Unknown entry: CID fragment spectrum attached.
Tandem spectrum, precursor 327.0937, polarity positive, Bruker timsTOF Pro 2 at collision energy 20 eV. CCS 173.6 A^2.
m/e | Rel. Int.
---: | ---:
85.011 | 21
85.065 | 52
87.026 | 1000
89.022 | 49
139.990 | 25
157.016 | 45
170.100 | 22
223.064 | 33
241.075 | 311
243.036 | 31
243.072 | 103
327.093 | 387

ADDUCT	[M+H]+
FORMULA	C15H19ClN2O2S
SMILES	c1(C(=O)N(CC2CCCO2)C2CCSC2)ccc(Cl)cn1
